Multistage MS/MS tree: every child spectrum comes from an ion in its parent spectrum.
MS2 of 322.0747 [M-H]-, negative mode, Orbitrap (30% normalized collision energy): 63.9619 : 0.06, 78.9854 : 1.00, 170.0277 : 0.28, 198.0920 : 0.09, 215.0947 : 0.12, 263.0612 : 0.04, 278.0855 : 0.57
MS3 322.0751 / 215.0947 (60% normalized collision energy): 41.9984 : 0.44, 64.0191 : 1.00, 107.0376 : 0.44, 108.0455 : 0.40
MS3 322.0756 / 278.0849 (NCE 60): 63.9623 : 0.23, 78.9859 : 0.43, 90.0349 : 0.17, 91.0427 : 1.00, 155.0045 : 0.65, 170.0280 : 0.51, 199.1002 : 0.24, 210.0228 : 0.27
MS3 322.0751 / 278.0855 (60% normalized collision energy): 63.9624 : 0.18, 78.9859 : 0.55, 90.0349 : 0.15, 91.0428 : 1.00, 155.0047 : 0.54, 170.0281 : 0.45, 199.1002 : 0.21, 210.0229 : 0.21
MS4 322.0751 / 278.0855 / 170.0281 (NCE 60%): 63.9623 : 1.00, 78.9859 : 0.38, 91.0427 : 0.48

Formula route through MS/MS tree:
C15H16NO5S-, minus C2H3O3S gives C13H13NO2-
C15H16NO5S-, minus CO2 gives C14H16NO3S-, minus C7H8O gives C7H8NO2S-
1. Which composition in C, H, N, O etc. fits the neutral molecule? C15H17NO5S
2. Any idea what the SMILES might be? CS(=O)(=O)c1cc(NC(=O)CC2C=CCC2)cc(C(=O)O)c1
